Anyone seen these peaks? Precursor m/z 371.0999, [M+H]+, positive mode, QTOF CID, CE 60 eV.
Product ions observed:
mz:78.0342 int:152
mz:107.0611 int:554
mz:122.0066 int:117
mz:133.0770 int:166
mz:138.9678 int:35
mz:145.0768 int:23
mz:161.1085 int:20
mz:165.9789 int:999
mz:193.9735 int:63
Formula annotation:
C18H18N4OS2
What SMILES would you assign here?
O=C(NC1CCN(c2ccccn2)CC1)c1cnc(-c2ccsc2)s1
